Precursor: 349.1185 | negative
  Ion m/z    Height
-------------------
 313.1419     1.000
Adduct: [M+Cl]-
Neutral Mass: 314.1491
Candidate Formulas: C15H18N6O2 (-0.1 ppm), C15H26N2OS2 (+1.4 ppm), C13H27ClO6 (-1.6 ppm), C12H24F2N2O3S (+4.9 ppm); 20 CHNOPSFCl formulas within 5 ppm
Formula: C15H18N6O2
Precursor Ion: C15H18ClN6O2-
Fragments: 313.1419 C15H17N6O2-
Smiles: CC(C)c1n[nH]c(CNC(=O)c2ccc3[nH]c(=O)n(C)c3c2)n1
Instrument: Orbitrap ID-X
Collision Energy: 20% (normalized)
